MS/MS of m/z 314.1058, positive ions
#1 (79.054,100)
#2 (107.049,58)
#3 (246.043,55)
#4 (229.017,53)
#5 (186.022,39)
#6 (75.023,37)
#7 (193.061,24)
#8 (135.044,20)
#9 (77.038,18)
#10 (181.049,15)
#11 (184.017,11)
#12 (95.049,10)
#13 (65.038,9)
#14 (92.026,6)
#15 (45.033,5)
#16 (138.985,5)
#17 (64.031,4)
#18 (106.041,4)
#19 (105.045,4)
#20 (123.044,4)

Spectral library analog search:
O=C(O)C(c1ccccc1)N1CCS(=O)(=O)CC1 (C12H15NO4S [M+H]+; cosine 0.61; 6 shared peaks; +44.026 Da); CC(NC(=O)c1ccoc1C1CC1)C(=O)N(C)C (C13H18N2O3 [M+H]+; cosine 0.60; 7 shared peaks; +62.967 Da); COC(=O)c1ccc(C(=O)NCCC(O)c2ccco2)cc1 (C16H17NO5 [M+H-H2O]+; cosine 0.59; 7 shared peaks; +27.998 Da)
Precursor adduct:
[M+H]+
Based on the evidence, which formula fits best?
C14H19NO5S
DBE:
6
Q: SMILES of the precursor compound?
O=S(=O)(NC1CCCC1)c1ccc(OCC(=O)OC)cc1
What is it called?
methyl {4-[(cyclopentylamino)sulfonyl]phenoxy}acetate
Which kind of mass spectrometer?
Orbitrap ID-X, MSn scans merged into one pseudo-MS2
Collision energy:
NCE 15/20/40/60 merged
